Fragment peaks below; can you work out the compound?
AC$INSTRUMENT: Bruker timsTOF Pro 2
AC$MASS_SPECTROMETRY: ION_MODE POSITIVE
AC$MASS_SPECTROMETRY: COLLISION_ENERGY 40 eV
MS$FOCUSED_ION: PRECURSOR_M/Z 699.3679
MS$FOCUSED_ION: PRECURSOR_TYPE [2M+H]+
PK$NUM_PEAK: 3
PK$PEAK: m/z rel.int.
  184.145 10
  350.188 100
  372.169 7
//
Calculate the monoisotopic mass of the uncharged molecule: 349.1802
State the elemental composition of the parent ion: C36H49F2N6O6+
Annotated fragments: 350.188 C18H25FN3O3+, 184.145 C9H18N3O+
Which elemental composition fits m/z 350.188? C18H25FN3O3+
What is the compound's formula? C18H24FN3O3
How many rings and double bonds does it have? 8
What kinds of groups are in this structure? amide, methoxy, urea, benzene ring, piperidine, aryl fluoride
Structure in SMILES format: COc1ccc(F)cc1CC(=O)N1CCC2C(C1)NC(=O)N2C(C)C
